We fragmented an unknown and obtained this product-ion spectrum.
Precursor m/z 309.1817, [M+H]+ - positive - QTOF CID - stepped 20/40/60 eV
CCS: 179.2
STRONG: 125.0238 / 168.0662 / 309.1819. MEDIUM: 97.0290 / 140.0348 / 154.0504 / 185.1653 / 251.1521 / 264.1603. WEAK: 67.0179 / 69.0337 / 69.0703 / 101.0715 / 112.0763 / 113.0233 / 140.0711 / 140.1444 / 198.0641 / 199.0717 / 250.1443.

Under [M+H]+, neutral M equals 309.1817 - 1.0073 = 308.1744 Da.
Against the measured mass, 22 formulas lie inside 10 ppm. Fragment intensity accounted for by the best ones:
C9H24N8O2S +0.4 ppm, 66%
C16H24N2O4 +2.6 ppm, 100%
C14H26F2N2OS +3.4 ppm, 92%
C11H25ClN6O2 +5.4 ppm, 91%
Second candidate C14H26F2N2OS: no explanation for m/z 97.0290. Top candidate C16H24N2O4: C5H5O2+.
Of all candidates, C16H24N2O4 explains the product ions best (+2.6 ppm, RDBE 6).
MS2 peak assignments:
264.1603 C15H22NO3+, loss of formamide (or NH3 + CO) (CH3NO)
251.1521 C14H21NO3+, loss of C2H4NO
168.0662 C8H10NO3+, loss of C8H15NO
125.0238 C6H5O3+, loss of C10H20N2O
97.0290 C5H5O2+, loss of C11H20N2O2
For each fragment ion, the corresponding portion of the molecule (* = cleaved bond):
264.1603 *CN(CCC1CCCCC1)Cc1cc(=O)c(O)co1
251.1521 *N(CCC1CCCCC1)Cc1cc(=O)c(O)co1
125.0238 *Cc1cc(=O)c(O)co1
97.0290 *c1cc(=O)c(*)co1
Solution: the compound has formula C16H24N2O4 and SMILES NC(=O)CN(CCC1CCCCC1)Cc1cc(=O)c(O)co1.
